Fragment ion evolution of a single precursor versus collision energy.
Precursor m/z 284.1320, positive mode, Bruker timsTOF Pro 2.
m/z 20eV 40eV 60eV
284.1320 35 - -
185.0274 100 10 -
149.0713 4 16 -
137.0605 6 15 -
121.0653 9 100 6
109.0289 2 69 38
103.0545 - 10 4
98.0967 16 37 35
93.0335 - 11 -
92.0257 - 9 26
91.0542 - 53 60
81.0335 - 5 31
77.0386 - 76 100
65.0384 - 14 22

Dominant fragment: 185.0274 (C8H9O3S+) at low energy, 77.0386 (C6H5+) at high energy.
Adduct	[M+H]+
Fragments	185.0274 C8H9O3S+, 121.0653 C8H9O+, 103.0545 C8H7+, 98.0967 C6H12N+, 93.0335 C6H5O+, 92.0257 C6H4O+, 91.0542 C7H7+, 77.0386 C6H5+
Formula	C14H21NO3S
Smiles	CC1CCN(S(=O)(=O)c2ccc(OCC)cc2)CC1
